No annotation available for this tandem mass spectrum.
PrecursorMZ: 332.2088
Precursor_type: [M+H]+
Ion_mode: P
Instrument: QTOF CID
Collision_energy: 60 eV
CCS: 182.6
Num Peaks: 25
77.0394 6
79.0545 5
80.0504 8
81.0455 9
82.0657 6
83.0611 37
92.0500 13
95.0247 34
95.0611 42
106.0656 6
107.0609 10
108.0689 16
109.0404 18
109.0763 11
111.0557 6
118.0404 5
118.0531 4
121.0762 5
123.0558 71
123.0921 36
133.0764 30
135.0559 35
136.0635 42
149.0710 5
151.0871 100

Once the [M+H]+ adduct is accounted for, M = 332.2088 - 1.0073 = 331.2015 Da.
Only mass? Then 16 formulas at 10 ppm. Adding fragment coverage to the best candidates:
C14H26FN5O3 -1.3 ppm, 87%
C17H25N5O2 +2.1 ppm, 100%
C12H26ClN9 +4.7 ppm, 91%
Record: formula C17H25N5O2; mass accuracy +2.1 ppm; RDBE 8; chosen by fragment support.
With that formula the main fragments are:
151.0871 C8H11N2O+, loss of C9H15N3O
135.0559 C7H7N2O+, loss of C10H19N3O
123.0921 C7H11N2+, loss of C10H15N3O2
123.0558 C6H7N2O+, loss of C11H19N3O
95.0611 C5H7N2+, loss of C12H19N3O2
95.0247 C4H3N2O+, loss of C13H23N3O
83.0611 C4H7N2+, loss of C13H19N3O2
Structural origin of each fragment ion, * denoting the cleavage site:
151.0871 *C(=O)c1c(C)n[nH]c1C(C)C
123.0921 *c1c(C)n[nH]c1C(C)C
123.0558 *OC(*)c1cnn(CC)c1
95.0611 *c1cnn(CC)c1
Our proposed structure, c1(C2CN(C(=O)c3c(C)n[nH]c3C(C)C)CCO2)cnn(CC)c1, matches the formula C17H25N5O2.
